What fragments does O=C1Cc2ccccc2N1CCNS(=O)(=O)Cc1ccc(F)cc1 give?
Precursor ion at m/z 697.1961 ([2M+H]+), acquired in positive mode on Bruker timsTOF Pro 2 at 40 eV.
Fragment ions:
109.045:44[C7H6F+] 160.077:19 285.140:100
Collision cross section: 236.8
